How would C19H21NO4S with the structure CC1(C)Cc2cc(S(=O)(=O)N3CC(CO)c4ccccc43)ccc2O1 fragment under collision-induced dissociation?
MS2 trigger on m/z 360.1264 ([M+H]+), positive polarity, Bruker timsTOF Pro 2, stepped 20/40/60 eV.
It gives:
MZ=91.0551|INT=5 MZ=117.0594|INT=3 MZ=118.0659|INT=100 MZ=132.0816|INT=10 MZ=148.0770|INT=2 MZ=149.0848|INT=54 MZ=211.0428|INT=3
